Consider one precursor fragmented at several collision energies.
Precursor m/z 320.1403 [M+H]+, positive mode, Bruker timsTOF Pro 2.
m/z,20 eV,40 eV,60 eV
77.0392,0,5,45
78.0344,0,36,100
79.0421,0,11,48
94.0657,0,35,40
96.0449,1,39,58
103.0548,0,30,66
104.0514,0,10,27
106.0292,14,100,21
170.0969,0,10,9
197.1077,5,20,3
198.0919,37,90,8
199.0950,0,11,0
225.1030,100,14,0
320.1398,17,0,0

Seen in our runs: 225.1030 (C14H13N2O+) tops the low-energy scan, 78.0344 (C5H4N+) tops the high-energy scan.
formula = C19H17N3O2
smiles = O=C(NC(Cn1ccccc1=O)c1ccccc1)c1ccncc1
